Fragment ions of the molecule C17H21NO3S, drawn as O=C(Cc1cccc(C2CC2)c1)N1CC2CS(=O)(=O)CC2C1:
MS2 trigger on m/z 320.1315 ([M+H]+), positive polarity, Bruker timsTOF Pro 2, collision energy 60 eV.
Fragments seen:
77.0382 42 C6H5+
79.0541 26 C6H7+
91.0546 999 C7H7+
97.0109 68 C5H5S+
98.0968 115 C6H12N+
103.0544 86 C8H7+
105.0701 40 C8H9+
115.0545 423 C9H7+
116.0624 624 C9H8+
127.0545 39 C10H7+
128.0620 119 C10H8+
129.0699 196 C10H9+
131.0860 566 C10H11+
160.0426 29 C6H10NO2S+
162.0588 333 C6H12NO2S+
164.0544 22
